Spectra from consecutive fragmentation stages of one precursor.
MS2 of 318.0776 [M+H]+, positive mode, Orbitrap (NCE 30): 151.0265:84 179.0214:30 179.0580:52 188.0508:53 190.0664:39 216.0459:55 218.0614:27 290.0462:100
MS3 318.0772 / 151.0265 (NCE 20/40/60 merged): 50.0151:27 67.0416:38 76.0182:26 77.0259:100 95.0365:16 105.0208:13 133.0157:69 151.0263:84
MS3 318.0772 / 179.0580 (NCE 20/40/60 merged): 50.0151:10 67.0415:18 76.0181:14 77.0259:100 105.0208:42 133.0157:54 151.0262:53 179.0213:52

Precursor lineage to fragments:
C16H13FNO5+, minus C9H8FO2 gives C7H5NO3+
C16H13FNO5+, minus C7H4FO2 gives C9H9NO3+
What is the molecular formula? C16H12FNO5. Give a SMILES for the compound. CCOC(=O)c1cc(-c2ccc(Oc3ccc(F)cc3)o2)on1.
